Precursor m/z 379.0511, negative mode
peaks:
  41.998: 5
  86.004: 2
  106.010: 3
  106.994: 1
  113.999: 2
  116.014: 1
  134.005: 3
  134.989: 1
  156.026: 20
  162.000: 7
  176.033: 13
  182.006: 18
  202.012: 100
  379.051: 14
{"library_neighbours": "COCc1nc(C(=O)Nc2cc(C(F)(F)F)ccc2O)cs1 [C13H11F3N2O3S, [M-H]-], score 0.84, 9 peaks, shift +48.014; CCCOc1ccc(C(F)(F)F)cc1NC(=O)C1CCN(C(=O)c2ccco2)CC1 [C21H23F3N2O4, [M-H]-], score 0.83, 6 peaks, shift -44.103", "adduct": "[M-H]-", "neutral_mass": "380.0596", "formula": "C15H10F6N2O3", "precursor_ion": "C15H9F6N2O3-", "groups": "phenol, urea, benzene ring, trifluoromethyl", "smiles": "O=C(Nc1cc(C(F)(F)F)ccc1O)Nc1cc(C(F)(F)F)ccc1O", "instrument": "Orbitrap ID-X, MSn scans merged into one pseudo-MS2", "collision_energy": "NCE 15/20/40/60 merged"}
